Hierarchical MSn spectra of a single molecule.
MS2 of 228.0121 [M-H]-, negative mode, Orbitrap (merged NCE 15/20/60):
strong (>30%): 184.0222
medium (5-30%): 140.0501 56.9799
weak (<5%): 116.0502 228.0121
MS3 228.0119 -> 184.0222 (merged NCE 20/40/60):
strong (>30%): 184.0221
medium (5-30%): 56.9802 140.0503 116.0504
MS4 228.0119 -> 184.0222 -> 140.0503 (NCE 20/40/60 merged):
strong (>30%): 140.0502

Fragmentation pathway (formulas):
C12H6NO2S- -(CO2)-> C11H6NS- -(CS)-> C10H6N-
Which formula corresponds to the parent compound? C12H7NO2S. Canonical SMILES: n1c2ccccc2cc2cc(C(=O)O)sc12.
